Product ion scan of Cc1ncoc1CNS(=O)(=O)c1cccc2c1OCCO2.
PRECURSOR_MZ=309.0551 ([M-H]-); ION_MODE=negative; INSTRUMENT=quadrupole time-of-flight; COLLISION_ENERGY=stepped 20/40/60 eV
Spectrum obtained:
strong (>30%): 309.0558 [C13H13N2O5S-] 214.0183 [C8H8NO4S-]
medium (5-30%): 135.0449 [C8H7O2-] 199.0072 [C8H7O4S-] 82.0303 [C4H4NO-] 201.0227 [C8H9O4S-] 122.0243
weak (<5%): 109.0294 [C6H5O2-]
Ion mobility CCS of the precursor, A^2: 166.2
